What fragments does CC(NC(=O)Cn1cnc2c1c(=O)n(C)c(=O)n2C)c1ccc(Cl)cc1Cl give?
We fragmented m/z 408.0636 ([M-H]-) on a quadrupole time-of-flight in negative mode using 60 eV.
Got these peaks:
strong (>30%): 79.031 122.036 164.034 179.058 [C7H7N4O2-]
medium (5-30%): 136.051
weak (<5%): 135.009 180.054
CCS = 197.9
